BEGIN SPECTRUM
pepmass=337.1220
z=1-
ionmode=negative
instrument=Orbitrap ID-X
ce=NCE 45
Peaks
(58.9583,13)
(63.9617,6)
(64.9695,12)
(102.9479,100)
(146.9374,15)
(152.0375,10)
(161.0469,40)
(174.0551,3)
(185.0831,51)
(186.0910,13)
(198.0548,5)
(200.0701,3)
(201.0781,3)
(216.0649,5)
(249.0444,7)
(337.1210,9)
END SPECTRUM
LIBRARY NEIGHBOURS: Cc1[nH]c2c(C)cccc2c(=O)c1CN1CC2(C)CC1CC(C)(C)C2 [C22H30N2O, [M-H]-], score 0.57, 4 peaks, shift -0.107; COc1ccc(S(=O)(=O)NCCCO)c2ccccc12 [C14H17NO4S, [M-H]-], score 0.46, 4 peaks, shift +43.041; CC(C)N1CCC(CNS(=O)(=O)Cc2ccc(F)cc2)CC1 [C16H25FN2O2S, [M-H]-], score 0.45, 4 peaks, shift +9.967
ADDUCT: [M-H]-
CANDIDATE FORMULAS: C14H24FO6P (-0.5 ppm), C16H22N2O4S (-2.2 ppm), C22H17F3 (+3.1 ppm), C8H21ClF2N6O4 (+3.5 ppm), C16H28ClFS2 (-3.6 ppm); 34 CHNOPSFCl formulas within 5 ppm
FORMULA: C16H22N2O4S
